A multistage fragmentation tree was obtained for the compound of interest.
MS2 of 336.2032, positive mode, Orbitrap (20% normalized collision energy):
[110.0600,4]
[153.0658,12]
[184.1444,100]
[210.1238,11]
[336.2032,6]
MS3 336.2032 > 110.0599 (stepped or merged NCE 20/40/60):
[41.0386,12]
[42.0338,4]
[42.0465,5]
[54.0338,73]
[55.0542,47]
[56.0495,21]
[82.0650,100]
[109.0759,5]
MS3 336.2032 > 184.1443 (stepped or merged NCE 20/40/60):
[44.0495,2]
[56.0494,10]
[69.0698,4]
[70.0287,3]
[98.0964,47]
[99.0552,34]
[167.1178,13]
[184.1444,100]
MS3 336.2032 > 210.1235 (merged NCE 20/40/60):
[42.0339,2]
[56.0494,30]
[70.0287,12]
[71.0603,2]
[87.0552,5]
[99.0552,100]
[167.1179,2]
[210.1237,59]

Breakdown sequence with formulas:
C16H26N5O3+ -(C10H18N4O2)-> C6H8NO+
C16H26N5O3+ -(C7H8N2O2)-> C9H18N3O+
C16H26N5O3+ -(C6H10N2O)-> C10H16N3O2+
1. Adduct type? [M+H]+
2. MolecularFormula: C16H25N5O3
3. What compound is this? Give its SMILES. CCc1nc(CNC(=O)N2CCC(CN3CCNC3=O)CC2)co1
